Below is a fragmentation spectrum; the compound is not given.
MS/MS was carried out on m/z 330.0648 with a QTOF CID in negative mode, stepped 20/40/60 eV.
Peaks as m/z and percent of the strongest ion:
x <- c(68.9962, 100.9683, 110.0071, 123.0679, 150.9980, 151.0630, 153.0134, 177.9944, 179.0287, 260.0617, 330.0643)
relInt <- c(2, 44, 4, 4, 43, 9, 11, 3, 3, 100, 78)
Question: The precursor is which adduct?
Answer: [M-H]-
Question: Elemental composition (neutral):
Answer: C12H12F3N5OS
Question: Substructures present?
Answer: amide; thioether; pyridine; trifluoromethyl
Question: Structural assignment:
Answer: O=C(NCCCc1nc[nH]n1)c1cccnc1SC(F)(F)F
